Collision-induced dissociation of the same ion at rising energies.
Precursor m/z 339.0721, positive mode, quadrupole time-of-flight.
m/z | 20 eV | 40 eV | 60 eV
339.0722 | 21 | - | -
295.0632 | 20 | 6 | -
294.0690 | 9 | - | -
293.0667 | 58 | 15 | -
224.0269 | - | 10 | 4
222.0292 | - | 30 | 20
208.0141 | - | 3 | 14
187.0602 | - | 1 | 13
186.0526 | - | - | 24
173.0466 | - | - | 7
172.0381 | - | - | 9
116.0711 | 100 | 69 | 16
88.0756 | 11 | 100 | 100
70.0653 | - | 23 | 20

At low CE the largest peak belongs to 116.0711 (C5H10NO2+); by high CE, 88.0756 (C4H10NO+) is largest.
1. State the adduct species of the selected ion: [M+H]+
2. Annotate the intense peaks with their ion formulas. 293.0667 C12H13ClF3N2O+; 208.0141 C8H6ClF3N+; 186.0526 C9H7F3N+; 116.0711 C5H10NO2+; 88.0756 C4H10NO+; 70.0653 C4H8N+
3. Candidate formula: C13H14ClF3N2O3
4. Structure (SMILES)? CC(C(=O)O)N(C)CC(=O)Nc1ccc(Cl)c(C(F)(F)F)c1
